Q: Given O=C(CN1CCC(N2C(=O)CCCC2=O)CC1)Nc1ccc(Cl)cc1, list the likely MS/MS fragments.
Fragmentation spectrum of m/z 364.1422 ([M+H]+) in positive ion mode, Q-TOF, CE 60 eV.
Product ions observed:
209.1287  21 [C11H17N2O2+]
180.1028  14 [C10H14NO2+]
166.0869  100 [C9H12NO2+]
152.0715  14 [C8H10NO2+]
140.0274  12 [C7H7ClN+]
138.0923  36 [C8H12NO+]
124.0761  4 [C7H10NO+]
122.0613  6 [C7H8NO+]
110.0972  10 [C7H12N+]
96.0815  31 [C6H10N+]
96.0450  9 [C5H6NO+]
94.0657  5 [C6H8N+]
84.0811  6 [C5H10N+]
70.0655  33 [C4H8N+]
67.0548  7 [C5H7+]
CCS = 195.3
